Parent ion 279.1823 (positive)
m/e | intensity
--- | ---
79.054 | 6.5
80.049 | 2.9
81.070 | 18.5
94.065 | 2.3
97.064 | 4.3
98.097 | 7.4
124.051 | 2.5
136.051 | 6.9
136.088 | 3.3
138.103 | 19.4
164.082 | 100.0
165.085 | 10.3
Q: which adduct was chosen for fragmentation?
[M+H]+
Which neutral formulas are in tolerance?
C11H23FN4O3 (-1.4 ppm), C14H22N4O2 (+2.7 ppm), C14H30OS2 (+4.4 ppm), C9H23ClN8 (+5.8 ppm), C13H26O6 (+7.5 ppm); 8 CHNOPSFCl formulas within 10 ppm
Predicted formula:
C14H22N4O2
Fragmentation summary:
164.082 C8H10N3O+, 138.103 C7H12N3+, 136.088 C7H10N3+, 136.051 C6H6N3O+, 98.097 C6H12N+, 97.064 C6H9O+, 81.070 C6H9+, 79.054 C6H7+
Identify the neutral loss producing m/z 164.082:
C6H13NO
Can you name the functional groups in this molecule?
alcohol, urea, pyrazole
Structure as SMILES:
Cn1nc(NC(=O)NCC2CCCC2O)cc1C1CC1
Instrument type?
Bruker timsTOF Pro 2
Which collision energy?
40 eV
CCS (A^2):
170.8
